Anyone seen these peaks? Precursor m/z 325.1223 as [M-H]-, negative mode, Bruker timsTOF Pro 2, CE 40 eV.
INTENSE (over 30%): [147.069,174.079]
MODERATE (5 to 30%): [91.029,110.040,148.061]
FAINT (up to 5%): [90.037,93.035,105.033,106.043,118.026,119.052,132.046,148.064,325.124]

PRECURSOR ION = C16H14FN6O-
FRAGMENTS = 148.061 C6H6N5-, 118.026 C5H2N4-, 110.040 C6H5FN-
FORMULA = C16H15FN6O
RDBE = 12
SMILES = c1ccc(F)c(N2CCC(Nc3ncnc4c3cnn4C)C2=O)c1
